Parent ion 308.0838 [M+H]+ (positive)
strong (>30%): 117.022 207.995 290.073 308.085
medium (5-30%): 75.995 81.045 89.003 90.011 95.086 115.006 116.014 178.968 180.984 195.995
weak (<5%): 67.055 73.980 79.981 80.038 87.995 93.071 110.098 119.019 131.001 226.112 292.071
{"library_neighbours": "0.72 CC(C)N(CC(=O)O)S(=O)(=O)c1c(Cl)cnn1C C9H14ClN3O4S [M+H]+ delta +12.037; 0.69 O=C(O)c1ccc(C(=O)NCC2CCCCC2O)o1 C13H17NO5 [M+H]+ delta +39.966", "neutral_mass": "307.0757", "formula": "C11H18ClN3O3S", "fragments": "290.073 C11H17ClN3O2S+; 207.995 C5H7ClN3O2S+; 195.995 C4H7ClN3O2S+; 117.022 C4H6ClN2+; 95.086 C7H11+", "smiles": "Cn1ncc(Cl)c1S(=O)(=O)NCC1(O)CCCCC1", "instrument": "Bruker timsTOF Pro 2", "collision_energy": "stepped 20/40/60 eV", "ccs": "166.6"}
